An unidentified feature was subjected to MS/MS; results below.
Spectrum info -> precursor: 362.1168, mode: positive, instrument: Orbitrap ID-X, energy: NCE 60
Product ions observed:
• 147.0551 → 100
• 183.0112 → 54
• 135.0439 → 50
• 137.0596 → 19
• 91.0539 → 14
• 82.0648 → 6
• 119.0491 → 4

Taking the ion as [M+H]+, the neutral mass is 362.1168 - 1.0073 = 361.1095 Da.
Mass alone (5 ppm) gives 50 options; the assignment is C17H19N3O4S, error -0.3 ppm, RDBE 10.
What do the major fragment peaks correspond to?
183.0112 C8H7O3S+, loss of C9H13N3O
147.0551 C8H7N2O+, loss of C9H13NO3S
119.0491 C8H7O+, loss of C9H13N3O3S
91.0539 C7H7+, loss of C10H13N3O4S; benzyl/tropylium
82.0648 C5H8N+, loss of C12H12N2O4S
Candidate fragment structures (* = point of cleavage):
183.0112 *S(=O)(=O)c1ccc2c(c1)CCO2
119.0491 *c1ccc2c(c1)CCO2
82.0648 *C1CCCN(*)C1
Verdict: C1C(Oc2cccnn2)CCCN1S(=O)(=O)c1ccc2c(c1)CCO2 (formula C17H19N3O4S).
